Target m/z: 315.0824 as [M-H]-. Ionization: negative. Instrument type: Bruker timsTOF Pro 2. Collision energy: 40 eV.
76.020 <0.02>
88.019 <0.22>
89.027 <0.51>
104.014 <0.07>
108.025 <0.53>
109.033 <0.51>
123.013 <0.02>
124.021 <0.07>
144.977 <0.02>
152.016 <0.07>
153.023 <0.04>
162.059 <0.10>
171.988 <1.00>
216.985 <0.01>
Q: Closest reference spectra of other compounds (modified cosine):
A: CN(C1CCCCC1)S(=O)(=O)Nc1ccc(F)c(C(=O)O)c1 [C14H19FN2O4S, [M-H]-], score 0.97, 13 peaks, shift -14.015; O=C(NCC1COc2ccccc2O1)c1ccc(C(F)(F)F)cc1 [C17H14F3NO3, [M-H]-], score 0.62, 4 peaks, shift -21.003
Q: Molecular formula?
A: C13H17FN2O4S
Q: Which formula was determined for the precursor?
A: C13H16FN2O4S-
Q: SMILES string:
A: CC1CCN(S(=O)(=O)Nc2ccc(F)c(C(=O)O)c2)CC1
